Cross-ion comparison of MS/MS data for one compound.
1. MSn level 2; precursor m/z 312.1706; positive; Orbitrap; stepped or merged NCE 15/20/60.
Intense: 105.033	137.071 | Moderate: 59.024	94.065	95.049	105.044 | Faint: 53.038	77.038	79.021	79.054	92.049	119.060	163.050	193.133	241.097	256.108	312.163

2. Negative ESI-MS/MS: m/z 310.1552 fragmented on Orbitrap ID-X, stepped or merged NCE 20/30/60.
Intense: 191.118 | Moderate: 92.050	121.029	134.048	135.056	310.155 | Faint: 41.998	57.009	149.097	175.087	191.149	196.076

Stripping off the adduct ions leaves 311.1633 from 312.1706 as [M+H]+, 311.1625 from 310.1552 as [M-H]-.
Provide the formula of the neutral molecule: C18H21N3O2
Assigned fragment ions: from the [M+H]+ precursor, 137.071 C7H9N2O+, 105.044 C6H5N2+, 105.033 C7H5O+, 94.065 C6H8N+, 59.024 CH3N2O+
Structure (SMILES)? CC(C)(C)N(NC(=O)Nc1ccccc1)C(=O)c1ccccc1
Can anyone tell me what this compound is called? 2-benzoyl-2-tert-butyl-N-phenylhydrazinecarboxamide
